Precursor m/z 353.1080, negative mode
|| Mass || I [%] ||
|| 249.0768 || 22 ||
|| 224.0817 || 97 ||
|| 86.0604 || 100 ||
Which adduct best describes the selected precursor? [M-H]-. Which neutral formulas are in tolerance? C18H18N4O2S (+0.6 ppm), C8H22ClF2N6O3P (+1.5 ppm), C10H22N6O4S2 (+2.5 ppm), C12H21Cl2FN6O (+4.2 ppm); 45 CHNOPSFCl formulas within 5 ppm. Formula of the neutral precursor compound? C18H18N4O2S. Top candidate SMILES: Cc1cc(-c2nc3ncccc3o2)ccc1NC(=S)NC(=O)C(C)C. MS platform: Orbitrap ID-X. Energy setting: NCE 30%.
